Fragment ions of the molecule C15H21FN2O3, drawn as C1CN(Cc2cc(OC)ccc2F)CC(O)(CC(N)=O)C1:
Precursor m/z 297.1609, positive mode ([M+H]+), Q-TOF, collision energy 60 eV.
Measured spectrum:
tall (> 30 %): 109.0459 139.0561 96.0380 83.0304
medium (5–30 %): 91.0551 124.0327 95.0303
short (≤ 5 %): 89.0399
